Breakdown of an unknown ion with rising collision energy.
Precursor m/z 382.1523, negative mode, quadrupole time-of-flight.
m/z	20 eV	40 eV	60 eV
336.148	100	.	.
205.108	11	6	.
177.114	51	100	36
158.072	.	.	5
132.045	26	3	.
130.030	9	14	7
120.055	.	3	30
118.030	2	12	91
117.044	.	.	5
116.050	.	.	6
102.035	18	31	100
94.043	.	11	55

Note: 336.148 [C18H18N5O2-] is the top peak at low CE, replaced by 102.035 [C7H4N-] once the energy is high.
adduct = [M+HCOO]-
formula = C18H19N5O2
name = 4-(2-oxo-2-{4-[(pyridazin-3-yl)amino]piperidin-1-yl}ethoxy)benzonitrile
smiles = N#Cc1ccc(OCC(=O)N2CCC(Nc3cccnn3)CC2)cc1
